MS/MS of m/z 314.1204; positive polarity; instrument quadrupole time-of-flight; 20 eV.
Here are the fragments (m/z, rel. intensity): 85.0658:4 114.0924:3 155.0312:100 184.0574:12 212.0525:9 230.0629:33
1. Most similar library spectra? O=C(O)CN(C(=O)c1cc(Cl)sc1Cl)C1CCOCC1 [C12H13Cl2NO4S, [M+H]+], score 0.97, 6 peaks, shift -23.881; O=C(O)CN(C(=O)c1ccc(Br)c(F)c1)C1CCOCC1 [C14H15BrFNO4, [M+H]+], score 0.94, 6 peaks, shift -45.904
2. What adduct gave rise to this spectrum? [M+H]+
3. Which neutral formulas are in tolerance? C15H17F2NO4 (+1.8 ppm), C15H20FNO3S (-5.3 ppm), C10H17F6NO3 (+5.9 ppm); 43 CHNOPSFCl formulas within 10 ppm
4. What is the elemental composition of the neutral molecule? C15H17F2NO4
5. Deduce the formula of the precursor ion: C15H18F2NO4+
6. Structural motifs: carboxylic acid, amide, benzene ring, aryl fluoride
7. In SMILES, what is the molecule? Cc1cc(F)c(C(=O)N(CC(=O)O)C2CCOCC2)cc1F
8. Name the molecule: 2-[1-(2,5-difluoro-4-methylphenyl)-N-(oxan-4-yl)formamido]acetic acid
